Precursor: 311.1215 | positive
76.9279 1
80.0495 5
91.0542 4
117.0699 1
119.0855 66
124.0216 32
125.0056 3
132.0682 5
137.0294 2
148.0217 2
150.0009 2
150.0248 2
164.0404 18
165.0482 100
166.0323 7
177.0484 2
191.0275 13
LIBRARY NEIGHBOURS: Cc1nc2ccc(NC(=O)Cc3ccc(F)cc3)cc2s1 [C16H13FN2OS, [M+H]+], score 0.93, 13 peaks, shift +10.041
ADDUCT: [M+H]+
FORMULA: C18H18N2OS
SMILES: Cc1ccc(CC(=O)Nc2ccc3sc(C)nc3c2)c(C)c1
INSTRUMENT: Orbitrap ID-X
COLLISION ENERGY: NCE 60
